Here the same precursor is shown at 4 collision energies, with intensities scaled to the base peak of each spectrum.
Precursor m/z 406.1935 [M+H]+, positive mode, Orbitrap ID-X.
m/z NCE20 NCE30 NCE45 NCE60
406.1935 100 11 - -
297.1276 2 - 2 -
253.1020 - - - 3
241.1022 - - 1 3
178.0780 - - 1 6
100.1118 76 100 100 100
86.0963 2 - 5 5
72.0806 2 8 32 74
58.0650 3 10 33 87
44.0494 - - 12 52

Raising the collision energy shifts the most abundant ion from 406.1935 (C26H29ClNO+) to 100.1118 (C6H14N+).
FRAGMENTS	100.1118 C6H14N+, 72.0806 C4H10N+, 58.0650 C3H8N+, 44.0494 C2H6N+
FORMULA	C26H28ClNO
SMILES	CCN(CC)CCOc1ccc(C(=C(Cl)c2ccccc2)c2ccccc2)cc1
NAME	Enclomiphene
